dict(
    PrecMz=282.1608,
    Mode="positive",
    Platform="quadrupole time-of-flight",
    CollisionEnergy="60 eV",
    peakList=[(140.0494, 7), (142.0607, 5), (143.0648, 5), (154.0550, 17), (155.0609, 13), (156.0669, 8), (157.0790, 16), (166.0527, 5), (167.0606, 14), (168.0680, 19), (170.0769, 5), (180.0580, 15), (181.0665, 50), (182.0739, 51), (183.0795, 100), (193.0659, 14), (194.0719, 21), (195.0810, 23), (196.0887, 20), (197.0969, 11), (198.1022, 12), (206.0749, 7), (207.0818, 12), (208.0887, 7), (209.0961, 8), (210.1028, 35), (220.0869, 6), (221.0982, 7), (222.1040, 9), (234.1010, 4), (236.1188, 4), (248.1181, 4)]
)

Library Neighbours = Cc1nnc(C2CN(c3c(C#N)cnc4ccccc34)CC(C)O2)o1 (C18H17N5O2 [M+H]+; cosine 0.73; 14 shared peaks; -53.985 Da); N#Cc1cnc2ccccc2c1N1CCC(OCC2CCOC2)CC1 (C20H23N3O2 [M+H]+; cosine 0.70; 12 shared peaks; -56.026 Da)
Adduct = [M+H]+
Formula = C17H19N3O
Smiles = CCc1cccc2c(N3CCCC(O)C3)c(C#N)cnc12
Name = 8-ethyl-4-(3-hydroxypiperidin-1-yl)quinoline-3-carbonitrile
